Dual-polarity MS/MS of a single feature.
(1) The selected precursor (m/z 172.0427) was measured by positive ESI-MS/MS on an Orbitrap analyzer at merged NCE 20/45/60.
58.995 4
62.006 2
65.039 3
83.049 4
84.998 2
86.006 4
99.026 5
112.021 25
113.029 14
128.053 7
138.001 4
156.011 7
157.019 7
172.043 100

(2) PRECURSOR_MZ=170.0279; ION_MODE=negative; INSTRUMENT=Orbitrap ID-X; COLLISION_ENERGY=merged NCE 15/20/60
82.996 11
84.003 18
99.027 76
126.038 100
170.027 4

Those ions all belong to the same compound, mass 171.0354 from 172.0427 as [M+H]+; 171.0352 from 170.0279 as [M-H]-.
Q: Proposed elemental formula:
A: C7H9NO2S
Q: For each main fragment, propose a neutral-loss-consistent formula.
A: from the [M-H]- precursor, 126.038 C6H8NS-
Q: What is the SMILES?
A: CC(C)c1ncsc1C(=O)O
